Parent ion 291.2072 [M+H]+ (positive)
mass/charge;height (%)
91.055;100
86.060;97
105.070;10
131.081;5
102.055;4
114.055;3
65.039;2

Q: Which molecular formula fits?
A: C17H26N2O2
Q: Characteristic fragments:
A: 91.055 = benzyl/tropylium
Q: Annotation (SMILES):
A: CCCC(CCc1ccccc1)NC(=O)C1CNCCO1
Q: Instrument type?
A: Bruker timsTOF Pro 2
Q: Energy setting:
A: 40 eV
Q: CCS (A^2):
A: 172.3
